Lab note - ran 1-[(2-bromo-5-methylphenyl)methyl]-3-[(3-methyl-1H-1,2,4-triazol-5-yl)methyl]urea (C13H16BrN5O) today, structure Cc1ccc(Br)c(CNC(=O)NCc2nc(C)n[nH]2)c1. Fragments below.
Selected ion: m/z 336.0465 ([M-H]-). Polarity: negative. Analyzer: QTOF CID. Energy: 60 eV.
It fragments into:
82.041	129
95.049	752
111.068	999
CCS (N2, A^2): 167.9
